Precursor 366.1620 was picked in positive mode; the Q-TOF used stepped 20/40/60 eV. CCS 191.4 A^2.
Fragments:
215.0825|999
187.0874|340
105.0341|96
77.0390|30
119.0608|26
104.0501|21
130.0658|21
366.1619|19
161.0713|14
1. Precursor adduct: [M+H]+
2. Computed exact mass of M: 365.1540
3. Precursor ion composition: C21H21FN3O2+
4. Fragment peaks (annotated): 215.0825 C12H11N2O2+, 77.0390 C6H5+
5. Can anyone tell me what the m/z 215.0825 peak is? C12H11N2O2+
6. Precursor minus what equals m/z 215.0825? C9H10FN
7. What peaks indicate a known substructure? 77.0390 = phenyl
8. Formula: C21H20FN3O2
9. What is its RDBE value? 13
10. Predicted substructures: amide, benzene ring, aryl fluoride
11. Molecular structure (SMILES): C1Cc2ccc(F)cc2N(C(=O)CCCc2nnc(-c3ccccc3)o2)C1
